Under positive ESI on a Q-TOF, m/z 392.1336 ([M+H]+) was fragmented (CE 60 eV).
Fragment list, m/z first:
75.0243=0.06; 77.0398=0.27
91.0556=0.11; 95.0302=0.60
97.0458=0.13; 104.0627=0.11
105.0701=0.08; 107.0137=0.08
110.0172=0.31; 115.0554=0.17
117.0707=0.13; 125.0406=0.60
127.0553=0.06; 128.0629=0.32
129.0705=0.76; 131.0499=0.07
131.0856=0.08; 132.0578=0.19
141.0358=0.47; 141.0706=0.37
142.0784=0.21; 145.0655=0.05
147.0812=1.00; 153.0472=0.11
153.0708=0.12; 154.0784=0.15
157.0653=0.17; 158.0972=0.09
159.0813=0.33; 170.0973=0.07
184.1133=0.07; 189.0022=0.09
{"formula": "C20H22FNO4S", "smiles": "COc1ccc(S(=O)(=O)N2CCC3(CC2)OCCc2ccccc23)cc1F"}
